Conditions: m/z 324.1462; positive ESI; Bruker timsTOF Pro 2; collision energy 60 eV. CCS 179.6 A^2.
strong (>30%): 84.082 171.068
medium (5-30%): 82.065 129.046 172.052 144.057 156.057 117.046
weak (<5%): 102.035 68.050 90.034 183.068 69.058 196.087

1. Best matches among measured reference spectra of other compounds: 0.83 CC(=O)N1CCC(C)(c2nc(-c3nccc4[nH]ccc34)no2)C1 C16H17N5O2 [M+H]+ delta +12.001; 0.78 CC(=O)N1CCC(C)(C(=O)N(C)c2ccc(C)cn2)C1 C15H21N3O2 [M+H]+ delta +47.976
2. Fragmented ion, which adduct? [M+H]+
3. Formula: C17H17N5O2
4. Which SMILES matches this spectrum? CC(=O)N1CCC(C)(c2nc(-c3ccc4nccnc4c3)no2)C1
5. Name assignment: 1-{3-methyl-3-[3-(quinoxalin-6-yl)-1,2,4-oxadiazol-5-yl]pyrrolidin-1-yl}ethan-1-one
